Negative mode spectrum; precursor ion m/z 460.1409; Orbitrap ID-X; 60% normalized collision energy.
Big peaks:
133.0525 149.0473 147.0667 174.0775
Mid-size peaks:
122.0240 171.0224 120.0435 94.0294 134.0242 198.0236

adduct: [M+HCOO]-
formula: C18H21N7O3S
smiles: CC(=O)Nc1ccc(S(=O)(=O)N2CCN(c3cnn4c(C)nnc4c3)CC2)cc1
name: N-{4-[(4-{3-METHYL-[1,2,4]TRIAZOLO[4,3-B]PYRIDAZIN-7-YL}PIPERAZIN-1-YL)SULFONYL]PHENYL}ACETAMIDE
